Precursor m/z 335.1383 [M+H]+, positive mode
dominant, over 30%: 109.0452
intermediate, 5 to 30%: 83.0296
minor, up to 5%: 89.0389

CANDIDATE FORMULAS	C15H18F4N2O2 (+1.7 ppm), C15H27ClN2S2 (+1.8 ppm), C10H19ClF4N6 (+4.3 ppm), C13H23N2O6P (+4.9 ppm), C17H28Cl2S (+6.4 ppm); 65 CHNOPSFCl formulas within 10 ppm
FORMULA	C15H18F4N2O2
DIAGNOSTIC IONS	109.0452 = fluorobenzyl
SMILES	O=C(NCC(F)(F)F)N(Cc1cccc(F)c1)CC1CCCO1
INSTRUMENT	Bruker timsTOF Pro 2
COLLISION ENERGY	60 eV
CCS	169.8
